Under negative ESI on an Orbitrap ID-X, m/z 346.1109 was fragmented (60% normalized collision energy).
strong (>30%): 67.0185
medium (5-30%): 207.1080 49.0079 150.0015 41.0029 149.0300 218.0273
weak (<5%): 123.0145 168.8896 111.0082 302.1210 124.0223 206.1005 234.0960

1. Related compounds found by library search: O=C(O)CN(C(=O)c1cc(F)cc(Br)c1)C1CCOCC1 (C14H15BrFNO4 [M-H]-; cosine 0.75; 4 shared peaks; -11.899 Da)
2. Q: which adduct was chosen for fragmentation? [M-H]-
3. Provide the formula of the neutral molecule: C18H21NO4S
4. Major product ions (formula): 302.1210 C17H20NO2S-, 218.0273 C11H8NO2S-, 207.1080 C12H17NS-, 150.0015 C7H4NOS-, 149.0300 C8H7NS-, 123.0145 C6H5NS-, 67.0185 C4H3O-, 49.0079 C4H-
5. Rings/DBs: 9
6. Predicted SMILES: CC(C)(C)C1CCc2c(sc(NC(=O)c3ccco3)c2C(=O)O)C1
7. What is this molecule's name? CaCCinh-A01
